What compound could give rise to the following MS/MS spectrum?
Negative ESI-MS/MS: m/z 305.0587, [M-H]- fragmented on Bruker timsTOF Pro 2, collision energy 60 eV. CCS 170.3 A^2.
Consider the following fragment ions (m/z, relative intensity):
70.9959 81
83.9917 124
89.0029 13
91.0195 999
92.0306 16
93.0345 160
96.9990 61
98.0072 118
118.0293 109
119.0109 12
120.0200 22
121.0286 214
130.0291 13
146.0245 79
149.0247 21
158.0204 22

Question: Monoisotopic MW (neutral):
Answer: 306.0674
Question: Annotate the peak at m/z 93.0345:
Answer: C6H5O-
Question: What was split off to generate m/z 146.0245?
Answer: C6H9NO2S
Question: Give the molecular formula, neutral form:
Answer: C14H14N2O4S
Question: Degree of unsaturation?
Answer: 9
Question: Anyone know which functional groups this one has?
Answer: amide, alcohol, benzene ring, thiazole
Question: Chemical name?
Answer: N-[1-hydroxy-3-(1,3-thiazol-5-yl)propan-2-yl]-1,3-dioxaindane-5-carboxamide
Question: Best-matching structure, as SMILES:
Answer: O=C(NC(CO)Cc1cncs1)c1ccc2c(c1)OCO2
